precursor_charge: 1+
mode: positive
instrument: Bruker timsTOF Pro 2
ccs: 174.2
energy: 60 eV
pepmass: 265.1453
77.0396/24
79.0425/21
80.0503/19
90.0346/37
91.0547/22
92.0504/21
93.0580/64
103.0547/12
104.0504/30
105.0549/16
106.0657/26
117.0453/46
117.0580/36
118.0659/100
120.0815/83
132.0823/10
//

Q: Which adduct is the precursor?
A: [M+H]+
Q: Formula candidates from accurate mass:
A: C16H16N4 (+2.0 ppm), C8H20N6O2S (+4.5 ppm), C15H21ClN2 (-4.9 ppm); 13 CHNOPSFCl formulas within 10 ppm
Q: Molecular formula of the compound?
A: C16H16N4
Q: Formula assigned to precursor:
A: C16H17N4+
Q: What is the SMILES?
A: Cc1nc(N2CCC(c3ccncc3)C2)ccc1C#N
